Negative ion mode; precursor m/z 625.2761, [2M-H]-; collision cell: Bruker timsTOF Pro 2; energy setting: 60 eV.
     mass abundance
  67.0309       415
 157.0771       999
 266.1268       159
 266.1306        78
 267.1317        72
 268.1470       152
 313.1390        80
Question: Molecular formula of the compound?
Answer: C17H19N3O3
Question: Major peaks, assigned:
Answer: 268.1470 C16H18N3O-; 266.1306 C16H16N3O-; 157.0771 C10H9N2-; 67.0309 C3H3N2-
Question: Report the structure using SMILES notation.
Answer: O=C(O)C1CCCCN1C(=O)c1ccc(Cn2ccnc2)cc1
